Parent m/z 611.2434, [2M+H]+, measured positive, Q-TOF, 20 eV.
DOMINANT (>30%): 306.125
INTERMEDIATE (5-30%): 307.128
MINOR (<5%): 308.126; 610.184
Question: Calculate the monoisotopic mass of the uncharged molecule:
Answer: 305.1176
Question: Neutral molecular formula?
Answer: C15H16FN3O3
